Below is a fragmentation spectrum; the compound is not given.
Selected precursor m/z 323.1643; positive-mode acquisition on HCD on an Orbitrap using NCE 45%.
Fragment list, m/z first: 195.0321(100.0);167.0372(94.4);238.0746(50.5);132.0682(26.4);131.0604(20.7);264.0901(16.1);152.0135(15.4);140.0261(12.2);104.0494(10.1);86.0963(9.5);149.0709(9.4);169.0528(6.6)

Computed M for [M+H]+: 323.1643 - 1.0073 = 322.1570
Elemental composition C16H23ClN4O (+3.1 ppm, RDBE 7), picked from 18 formulas within 5 ppm.
Fragment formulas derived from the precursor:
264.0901 C13H15ClN3O+, loss of C3H9N
238.0746 C11H13ClN3O+, loss of C5H11N
195.0321 C9H8ClN2O+, loss of C7H16N2
167.0372 C8H8ClN2+, loss of C8H16N2O
132.0682 C8H8N2+, loss of C8H16ClN2O
131.0604 C8H7N2+, loss of C8H17ClN2O
86.0963 C5H12N+, loss of C11H12ClN3O
Fragment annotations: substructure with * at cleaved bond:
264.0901 *c1cc(C(=O)N2CCN(C(C)C)CC2)c(Cl)cn1
195.0321 *C(=O)c1cc(NC2CC2)ncc1Cl
167.0372 *c1cc(NC2CC2)ncc1Cl
132.0682 *c1cnc(NC2CC2)cc1*
Compound: CC(C)N1CCN(C(=O)c2cc(NC3CC3)ncc2Cl)CC1; Formula: C16H23ClN4O
